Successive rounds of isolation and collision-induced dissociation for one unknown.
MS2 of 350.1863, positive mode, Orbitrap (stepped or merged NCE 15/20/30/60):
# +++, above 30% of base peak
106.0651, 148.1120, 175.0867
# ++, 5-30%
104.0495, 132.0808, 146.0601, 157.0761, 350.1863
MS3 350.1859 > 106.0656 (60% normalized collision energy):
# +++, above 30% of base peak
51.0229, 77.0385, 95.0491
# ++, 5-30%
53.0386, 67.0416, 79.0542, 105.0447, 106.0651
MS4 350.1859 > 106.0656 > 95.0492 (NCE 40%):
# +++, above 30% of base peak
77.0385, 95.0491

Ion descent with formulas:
C21H24N3O2+ -(C14H16N2O2)-> C7H8N+
1. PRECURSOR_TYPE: [M+H]+
2. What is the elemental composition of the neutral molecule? C21H23N3O2
3. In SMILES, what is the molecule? CC1CCc2ccccc2N1C(=O)CNc1ccc2c(c1)C(=O)NCC2
